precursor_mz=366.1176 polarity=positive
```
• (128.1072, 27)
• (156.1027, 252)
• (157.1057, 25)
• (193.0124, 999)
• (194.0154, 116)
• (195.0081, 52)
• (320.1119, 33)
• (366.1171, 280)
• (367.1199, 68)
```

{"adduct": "[M+H]+", "neutral_mass": "365.1097", "candidate_formulas": "C18H20FNO4S (+1.7 ppm), C11H15ClF3N9 (+3.3 ppm), C16H23ClF2NO2P (-5.4 ppm), C16H19F4NO2S (+8.4 ppm); 100 CHNOPSFCl formulas within 10 ppm", "formula": "C18H20FNO4S", "groups": "carboxylic acid; amide; methoxy; benzene ring; piperidine; thiophene; aryl fluoride", "smiles": "COCC1(C(=O)O)CCN(C(=O)c2sc3cc(F)ccc3c2C)CC1", "name": "1-(6-fluoro-3-methyl-1-benzothiophene-2-carbonyl)-4-(methoxymethyl)piperidine-4-carboxylic acid", "instrument": "Bruker timsTOF Pro 2", "collision_energy": "20 eV", "ccs": "184.5"}
